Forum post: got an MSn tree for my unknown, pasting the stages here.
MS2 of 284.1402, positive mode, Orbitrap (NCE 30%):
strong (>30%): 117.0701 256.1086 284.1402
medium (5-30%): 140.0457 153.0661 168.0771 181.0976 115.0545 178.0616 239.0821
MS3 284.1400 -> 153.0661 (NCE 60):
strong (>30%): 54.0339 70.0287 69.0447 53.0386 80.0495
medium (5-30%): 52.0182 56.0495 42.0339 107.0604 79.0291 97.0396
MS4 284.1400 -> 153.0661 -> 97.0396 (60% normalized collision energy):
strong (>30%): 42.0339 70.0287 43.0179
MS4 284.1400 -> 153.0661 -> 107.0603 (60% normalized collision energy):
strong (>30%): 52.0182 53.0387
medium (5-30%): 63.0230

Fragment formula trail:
C16H18N3O2+ -(C9H9N)-> C7H9N2O2+ -(C3H4O)-> C4H5N2O+
C16H18N3O2+ -(C9H9N)-> C7H9N2O2+ -(CH2O2)-> C6H7N2+
- How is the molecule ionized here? [M+H]+
- What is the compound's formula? C16H17N3O2
- SMILES: CCOC(=O)c1cnc(NC2(c3ccccc3)CC2)nc1
